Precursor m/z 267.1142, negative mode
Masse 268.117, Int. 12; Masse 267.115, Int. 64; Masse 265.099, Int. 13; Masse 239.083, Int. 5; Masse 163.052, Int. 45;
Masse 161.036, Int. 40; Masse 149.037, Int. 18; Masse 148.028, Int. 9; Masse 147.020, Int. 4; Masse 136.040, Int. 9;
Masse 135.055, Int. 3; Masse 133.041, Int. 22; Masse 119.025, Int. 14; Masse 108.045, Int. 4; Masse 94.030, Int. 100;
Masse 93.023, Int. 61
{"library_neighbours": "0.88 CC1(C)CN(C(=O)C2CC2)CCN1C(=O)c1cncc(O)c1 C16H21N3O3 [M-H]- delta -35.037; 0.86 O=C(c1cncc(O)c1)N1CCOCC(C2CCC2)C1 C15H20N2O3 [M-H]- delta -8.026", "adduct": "[M-H]-", "candidate_formulas": "C8H18ClFN6O (0.0 ppm), C16H16N2O2 (+1.1 ppm), C13H17FN2O3 (-3.1 ppm), C10H18F2N2O4 (-7.4 ppm), C9H21FN4S2 (+8.6 ppm); 21 CHNOPSFCl formulas within 10 ppm", "formula": "C16H16N2O2", "fragments": "163.052 C8H7N2O2-, 94.030 C5H4NO-, 93.023 C5H3NO-", "groups": "amide, benzene ring, pyridine, pyrrolidine", "smiles": "O=C(c1cncc(O)c1)N1CCC(c2ccccc2)C1", "name": "5-(3-phenylpyrrolidine-1-carbonyl)pyridin-3-ol", "instrument": "Bruker timsTOF Pro 2", "collision_energy": "40 eV", "ccs": "172.8"}
